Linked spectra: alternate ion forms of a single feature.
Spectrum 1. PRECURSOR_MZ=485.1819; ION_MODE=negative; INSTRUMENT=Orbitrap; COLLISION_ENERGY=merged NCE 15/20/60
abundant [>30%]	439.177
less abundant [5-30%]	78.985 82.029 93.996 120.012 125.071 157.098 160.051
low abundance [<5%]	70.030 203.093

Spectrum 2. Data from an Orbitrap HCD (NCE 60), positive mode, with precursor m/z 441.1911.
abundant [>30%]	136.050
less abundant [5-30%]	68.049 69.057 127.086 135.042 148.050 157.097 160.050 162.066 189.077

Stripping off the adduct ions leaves 440.1837 from 485.1819 as [M+HCOO]-, 440.1838 from 441.1911 as [M+H]+.
Formula: C18H28N6O5S
Fragments: from the [M+H]+ precursor, 162.066 C8H8N3O+, 157.097 C7H13N2O2+, 148.050 C7H6N3O+, 136.050 C6H6N3O+, 68.049 C4H6N+
Smiles: C1CN(c2ccc(NC(=O)N3CCN(CCOC)C(=O)C3)cn2)CCN1S(C)(=O)=O
